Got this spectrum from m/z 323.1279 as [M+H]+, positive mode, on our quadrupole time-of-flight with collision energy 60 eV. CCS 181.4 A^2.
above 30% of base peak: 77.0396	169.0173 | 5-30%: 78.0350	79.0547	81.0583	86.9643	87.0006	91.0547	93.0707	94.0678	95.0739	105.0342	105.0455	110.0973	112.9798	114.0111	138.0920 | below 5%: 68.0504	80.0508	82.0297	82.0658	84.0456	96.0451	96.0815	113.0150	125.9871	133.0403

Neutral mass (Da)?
322.1197
Precursor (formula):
C15H20ClN4O2+
Fragment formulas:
169.0173 C7H6ClN2O+; 91.0547 C7H7+; 77.0396 C6H5+
State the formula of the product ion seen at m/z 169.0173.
C7H6ClN2O+
The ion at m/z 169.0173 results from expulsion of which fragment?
C8H14N2O
Empirical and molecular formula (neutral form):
C15H19ClN4O2
Anyone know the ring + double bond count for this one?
8
What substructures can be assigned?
amide; lactam; pyrazole; aryl chloride
Proposed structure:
O=C1CCC(NC(=O)c2[nH]nc(C3CC3)c2Cl)C(C2CC2)N1
